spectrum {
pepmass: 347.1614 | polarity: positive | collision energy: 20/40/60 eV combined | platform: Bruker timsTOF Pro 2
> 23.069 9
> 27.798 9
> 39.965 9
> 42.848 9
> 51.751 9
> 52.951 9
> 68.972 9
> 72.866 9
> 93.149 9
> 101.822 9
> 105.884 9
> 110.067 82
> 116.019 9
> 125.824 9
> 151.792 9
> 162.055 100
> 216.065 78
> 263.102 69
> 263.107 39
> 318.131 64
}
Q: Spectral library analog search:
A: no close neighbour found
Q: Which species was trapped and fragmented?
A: [M+H]+
Q: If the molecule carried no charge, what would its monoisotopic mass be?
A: 346.1529
Q: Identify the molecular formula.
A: C18H22N2O5
Q: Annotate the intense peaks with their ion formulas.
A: 318.131 C17H20NO5+, 263.102 C13H15N2O4+, 216.065 C12H10NO3+, 162.055 C9H8NO2+
Q: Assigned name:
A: 3-[N-(oxan-4-yl)-1-(1-oxo-1,2,3,4-tetrahydroisoquinolin-4-yl)formamido]propanoic acid
Q: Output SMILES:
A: O=C(O)CCN(C(=O)C1CNC(=O)c2ccccc21)C1CCOCC1
